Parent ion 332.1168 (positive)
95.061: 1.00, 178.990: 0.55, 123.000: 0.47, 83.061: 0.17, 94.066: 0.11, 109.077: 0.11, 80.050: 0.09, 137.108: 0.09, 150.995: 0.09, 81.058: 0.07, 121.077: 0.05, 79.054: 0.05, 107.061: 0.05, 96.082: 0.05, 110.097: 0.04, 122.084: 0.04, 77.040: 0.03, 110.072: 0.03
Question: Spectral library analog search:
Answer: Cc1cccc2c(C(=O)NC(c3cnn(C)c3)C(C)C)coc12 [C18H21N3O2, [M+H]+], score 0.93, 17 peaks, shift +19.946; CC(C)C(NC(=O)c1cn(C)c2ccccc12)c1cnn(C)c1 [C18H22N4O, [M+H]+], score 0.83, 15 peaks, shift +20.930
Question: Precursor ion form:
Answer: [M+H]+
Question: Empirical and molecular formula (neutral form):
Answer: C17H18ClN3O2
Question: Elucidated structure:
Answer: o1c(Cl)c(C(=O)NC(c2cnn(C)c2)C(C)C)c2ccccc12
Question: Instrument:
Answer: Bruker timsTOF Pro 2
Question: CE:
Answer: 60 eV
Question: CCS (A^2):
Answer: 184.1
